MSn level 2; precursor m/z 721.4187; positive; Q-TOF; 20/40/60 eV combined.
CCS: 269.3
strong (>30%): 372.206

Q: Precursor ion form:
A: [2M+Na]+
Q: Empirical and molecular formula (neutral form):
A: C22H27N3O
Q: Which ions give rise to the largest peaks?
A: 372.206 C22H27N3NaO+
